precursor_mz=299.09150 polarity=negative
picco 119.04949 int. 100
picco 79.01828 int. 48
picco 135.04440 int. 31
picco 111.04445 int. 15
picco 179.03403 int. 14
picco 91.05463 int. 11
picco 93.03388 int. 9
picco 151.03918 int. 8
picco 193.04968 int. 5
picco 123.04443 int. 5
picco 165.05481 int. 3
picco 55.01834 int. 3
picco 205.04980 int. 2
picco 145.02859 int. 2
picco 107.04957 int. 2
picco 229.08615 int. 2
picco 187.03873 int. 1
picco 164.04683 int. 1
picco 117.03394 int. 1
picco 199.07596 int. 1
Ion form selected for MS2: [M-H]-. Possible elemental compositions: C9H20N2O7S (-1.2 ppm), C11H25O3PS2 (+1.7 ppm), C17H16O5 (-3.3 ppm), C11H21ClO7 (+4.0 ppm), C8H18F2N6S2 (-4.9 ppm); 22 CHNOPSFCl formulas within 5 ppm. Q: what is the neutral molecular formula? C17H16O5. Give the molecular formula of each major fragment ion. 179.03403 C9H7O4-, 135.04440 C8H7O2-, 119.04949 C8H7O-, 111.04445 C6H7O2-, 91.05463 C7H7-. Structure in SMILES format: Cc1c(O)c(C)c2c(c1O)C(=O)CC(c1ccc(O)cc1)O2. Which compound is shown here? Farrerol. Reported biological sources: Rhododendron dauricum, Rhododendron farrerae and 3 more. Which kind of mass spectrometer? Orbitrap ID-X. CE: NCE 60.
